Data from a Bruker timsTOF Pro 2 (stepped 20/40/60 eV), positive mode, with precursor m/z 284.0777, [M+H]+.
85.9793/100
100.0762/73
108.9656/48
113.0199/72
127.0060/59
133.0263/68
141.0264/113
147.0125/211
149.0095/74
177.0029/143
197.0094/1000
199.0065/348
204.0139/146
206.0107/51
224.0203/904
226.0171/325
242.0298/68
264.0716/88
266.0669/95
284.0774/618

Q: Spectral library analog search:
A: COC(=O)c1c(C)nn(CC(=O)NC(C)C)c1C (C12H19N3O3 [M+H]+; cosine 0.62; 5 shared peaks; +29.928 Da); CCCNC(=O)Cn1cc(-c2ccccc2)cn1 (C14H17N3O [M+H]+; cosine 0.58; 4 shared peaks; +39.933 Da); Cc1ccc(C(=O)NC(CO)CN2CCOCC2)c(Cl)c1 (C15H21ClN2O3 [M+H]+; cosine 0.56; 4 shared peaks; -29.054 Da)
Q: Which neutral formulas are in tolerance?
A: C10H13ClF3N3O (+1.8 ppm), C8H9F4N5O2 (+4.2 ppm), C7H14ClN5O5 (+7.3 ppm), C11H8F3N5O (+8.2 ppm), C7H13F4NO6 (+8.9 ppm); 32 CHNOPSFCl formulas within 10 ppm
Q: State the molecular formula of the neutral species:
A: C10H13ClF3N3O
Q: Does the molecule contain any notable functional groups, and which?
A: amide, pyrazole, trifluoromethyl, aryl chloride
Q: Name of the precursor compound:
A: 2-[4-chloro-5-methyl-3-(trifluoromethyl)-1H-pyrazol-1-yl]-N-propylacetamide
Q: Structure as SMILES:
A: CCCNC(=O)Cn1nc(C(F)(F)F)c(Cl)c1C
